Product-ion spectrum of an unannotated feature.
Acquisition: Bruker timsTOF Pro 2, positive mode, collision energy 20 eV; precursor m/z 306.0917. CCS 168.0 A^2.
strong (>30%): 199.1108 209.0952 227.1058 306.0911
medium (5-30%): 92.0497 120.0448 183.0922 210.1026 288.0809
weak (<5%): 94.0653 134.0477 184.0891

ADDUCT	[M+H]+
FORMULA	C14H15N3O3S
RDBE	9
GROUPS	amide, aniline nitrogen, sulfonamide, benzene ring, pyridine
SMILES	Cc1cccc(C(=O)Nc2ccccc2NS(C)(=O)=O)n1
NAME	N-(2-methanesulfonamidophenyl)-6-methylpyridine-2-carboxamide
